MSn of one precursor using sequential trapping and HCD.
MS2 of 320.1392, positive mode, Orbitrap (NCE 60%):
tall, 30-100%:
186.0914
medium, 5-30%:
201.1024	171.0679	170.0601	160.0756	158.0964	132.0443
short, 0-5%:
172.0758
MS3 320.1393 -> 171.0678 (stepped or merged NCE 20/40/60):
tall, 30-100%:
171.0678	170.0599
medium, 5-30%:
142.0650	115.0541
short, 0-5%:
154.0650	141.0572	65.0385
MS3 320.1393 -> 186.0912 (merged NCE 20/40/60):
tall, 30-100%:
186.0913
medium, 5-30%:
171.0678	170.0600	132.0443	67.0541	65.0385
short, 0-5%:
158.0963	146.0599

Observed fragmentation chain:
C19H18N3O2+ -(C8H9N2O)-> C11H9NO+
C19H18N3O2+ -(C7H6N2O)-> C12H12NO+
1. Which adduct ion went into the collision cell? [M+H]+
2. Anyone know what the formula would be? C19H17N3O2
3. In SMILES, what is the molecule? c1ccc2oc(C3CCCN(c4nc5ccccc5o4)C3)nc2c1
